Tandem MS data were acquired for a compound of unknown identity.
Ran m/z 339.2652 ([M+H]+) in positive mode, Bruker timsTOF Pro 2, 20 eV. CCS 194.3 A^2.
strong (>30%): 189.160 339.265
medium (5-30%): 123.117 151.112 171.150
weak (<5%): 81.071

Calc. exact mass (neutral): 338.2569
Which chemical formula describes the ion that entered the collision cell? C19H35N2O3+
What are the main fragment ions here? 189.160 C9H21N2O2+; 151.112 C10H15O+; 123.117 C9H15+
Which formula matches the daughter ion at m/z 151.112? C10H15O+
Which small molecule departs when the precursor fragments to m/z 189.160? C10H14O
From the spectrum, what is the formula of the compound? C19H34N2O3
Rings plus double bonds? 4
Which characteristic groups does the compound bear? amide, alcohol, tertiary amine, piperazine
Structure, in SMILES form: CCOCC(O)CN1CCN(C(=O)C2C(C=C(C)C)C2(C)C)CC1
